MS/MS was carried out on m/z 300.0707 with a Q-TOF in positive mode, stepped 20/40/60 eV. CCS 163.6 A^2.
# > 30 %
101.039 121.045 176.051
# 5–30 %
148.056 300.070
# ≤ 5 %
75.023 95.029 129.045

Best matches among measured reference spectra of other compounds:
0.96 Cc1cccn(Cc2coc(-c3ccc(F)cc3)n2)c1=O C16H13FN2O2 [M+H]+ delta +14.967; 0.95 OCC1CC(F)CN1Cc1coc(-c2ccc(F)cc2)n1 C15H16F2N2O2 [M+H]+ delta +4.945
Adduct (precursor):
[M+H]+
Formula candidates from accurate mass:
C13H14FNO4S (+2.2 ppm), C11H17ClF2NO2P (-6.4 ppm), C8H14F5NO3S (+6.6 ppm), C6H14F4N3O4P (-8.0 ppm); 46 CHNOPSFCl formulas within 10 ppm
Assigned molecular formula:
C13H14FNO4S
Which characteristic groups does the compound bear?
sulfone, methoxy, benzene ring, aryl fluoride
Proposed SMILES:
COCCS(=O)(=O)Cc1coc(-c2ccc(F)cc2)n1
Library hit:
2-(4-fluorophenyl)-4-[(2-methoxyethanesulfonyl)methyl]-1,3-oxazole
